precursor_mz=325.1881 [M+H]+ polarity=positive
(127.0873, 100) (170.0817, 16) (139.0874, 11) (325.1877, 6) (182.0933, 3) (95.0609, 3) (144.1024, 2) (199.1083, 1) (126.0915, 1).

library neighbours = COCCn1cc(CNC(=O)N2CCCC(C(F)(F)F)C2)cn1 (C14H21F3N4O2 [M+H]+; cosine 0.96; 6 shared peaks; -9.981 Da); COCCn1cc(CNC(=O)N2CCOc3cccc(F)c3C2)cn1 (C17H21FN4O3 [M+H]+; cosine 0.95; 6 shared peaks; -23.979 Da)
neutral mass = 324.1798
candidate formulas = C15H30ClFN2S (+1.8 ppm), C15H24N4O4 (+3.3 ppm), C13H21FN8O (-4.4 ppm), C15H32O3S2 (+4.7 ppm), C17H28ClF3 (-7.2 ppm); 26 CHNOPSFCl formulas within 10 ppm
formula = C15H24N4O4
fragments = 182.0933 C8H12N3O2+, 170.0817 C8H12NO3+, 139.0874 C7H11N2O+, 127.0873 C6H11N2O+
smiles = COCCn1cc(CNC(=O)N2CCC(C(=O)O)C(C)C2)cn1
instrument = Bruker timsTOF Pro 2
collision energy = 20 eV
